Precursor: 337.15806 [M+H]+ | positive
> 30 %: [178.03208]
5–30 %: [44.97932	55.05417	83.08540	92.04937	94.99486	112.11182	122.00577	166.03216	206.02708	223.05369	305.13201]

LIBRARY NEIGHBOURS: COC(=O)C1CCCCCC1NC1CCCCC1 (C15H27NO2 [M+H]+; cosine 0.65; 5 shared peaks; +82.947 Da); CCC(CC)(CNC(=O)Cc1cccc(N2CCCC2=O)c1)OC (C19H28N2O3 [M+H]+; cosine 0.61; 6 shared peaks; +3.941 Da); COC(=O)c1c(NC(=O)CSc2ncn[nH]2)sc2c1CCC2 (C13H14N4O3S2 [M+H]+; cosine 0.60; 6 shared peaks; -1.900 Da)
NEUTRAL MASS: 336.1508
CANDIDATE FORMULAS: C17H24N2O3S (+0.1 ppm), C20H20F4 (+2.0 ppm), C12H25ClN6OS (+2.6 ppm), C12H24F4N2O2S (+3.9 ppm); 24 CHNOPSFCl formulas within 5 ppm
FORMULA: C17H24N2O3S
RDBE: 7
SMILES: COC(=O)c1c(NC(=O)CNC2CCCCC2)sc2c1CCC2
INSTRUMENT: Orbitrap ID-X, MSn scans merged into one pseudo-MS2
COLLISION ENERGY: merged NCE 20/30/40/60
